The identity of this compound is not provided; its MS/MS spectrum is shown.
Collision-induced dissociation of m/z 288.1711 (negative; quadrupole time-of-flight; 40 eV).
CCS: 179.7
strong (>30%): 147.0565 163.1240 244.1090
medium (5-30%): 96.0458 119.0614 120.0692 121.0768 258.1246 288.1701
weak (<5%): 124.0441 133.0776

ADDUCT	[M-H]-
NEUTRAL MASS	289.1790
PRECURSOR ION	C16H22N3O2-
FRAGMENTS	244.1090 C13H14N3O2-, 163.1240 C10H15N2-, 147.0565 C8H7N2O-
FORMULA	C16H23N3O2
RDBE	7
SMILES	CC(C)N(C)c1cccc(NC(=O)C2CCCC(=O)N2)c1
